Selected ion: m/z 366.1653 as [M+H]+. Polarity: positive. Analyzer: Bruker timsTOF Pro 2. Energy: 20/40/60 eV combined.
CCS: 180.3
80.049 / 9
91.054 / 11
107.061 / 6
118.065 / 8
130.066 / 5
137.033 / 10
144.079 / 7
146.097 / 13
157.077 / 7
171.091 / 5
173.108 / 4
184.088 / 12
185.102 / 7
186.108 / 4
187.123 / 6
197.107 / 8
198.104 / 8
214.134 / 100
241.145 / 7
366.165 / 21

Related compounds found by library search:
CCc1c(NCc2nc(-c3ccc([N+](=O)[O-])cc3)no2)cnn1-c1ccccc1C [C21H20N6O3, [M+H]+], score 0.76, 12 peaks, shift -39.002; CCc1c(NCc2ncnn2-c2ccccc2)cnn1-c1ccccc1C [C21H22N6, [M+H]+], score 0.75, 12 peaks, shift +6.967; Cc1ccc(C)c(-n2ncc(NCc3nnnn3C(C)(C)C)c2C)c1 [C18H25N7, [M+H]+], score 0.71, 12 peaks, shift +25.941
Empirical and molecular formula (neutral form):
C16H18F3N7
Fragmentation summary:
214.134 C13H16N3+, 184.088 C11H10N3+, 91.054 C7H7+
In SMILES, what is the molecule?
CCc1c(NCc2nnnn2CC(F)(F)F)cnn1-c1ccccc1C
